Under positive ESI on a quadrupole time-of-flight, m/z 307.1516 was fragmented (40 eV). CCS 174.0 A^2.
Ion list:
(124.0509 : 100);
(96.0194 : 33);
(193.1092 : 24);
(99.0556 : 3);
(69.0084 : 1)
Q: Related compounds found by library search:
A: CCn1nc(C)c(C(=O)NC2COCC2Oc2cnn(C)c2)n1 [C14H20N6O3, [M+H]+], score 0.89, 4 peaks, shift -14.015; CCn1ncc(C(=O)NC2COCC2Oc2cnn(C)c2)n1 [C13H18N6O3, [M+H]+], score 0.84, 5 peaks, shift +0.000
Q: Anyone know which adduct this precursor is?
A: [M+H]+
Q: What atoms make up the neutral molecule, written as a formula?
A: C13H18N6O3
Q: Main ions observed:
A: 193.1092 C9H13N4O+, 124.0509 C5H6N3O+, 99.0556 C4H7N2O+, 96.0194 C3H2N3O+
Q: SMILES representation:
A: CCn1ncc(C(=O)N2CC(O)C(Oc3cnn(C)c3)C2)n1
